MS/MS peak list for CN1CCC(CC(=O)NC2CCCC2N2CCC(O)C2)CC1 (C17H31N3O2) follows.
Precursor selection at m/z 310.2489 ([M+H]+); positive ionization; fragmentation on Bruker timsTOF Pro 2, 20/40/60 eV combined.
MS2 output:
|| m/z || Intensität ||
|| 68.0500 || 2 ||
|| 81.0578 || 3 ||
|| 84.0812 || 2 ||
|| 94.0652 || 6 ||
|| 96.0812 || 100 ||
|| 136.1113 || 3 ||
|| 140.1069 || 15 ||
|| 154.1228 || 3 ||
|| 166.1233 || 3 ||
|| 192.1390 || 3 ||
|| 223.1809 || 29 ||
|| 310.2492 || 90 ||
CCS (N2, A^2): 180.3
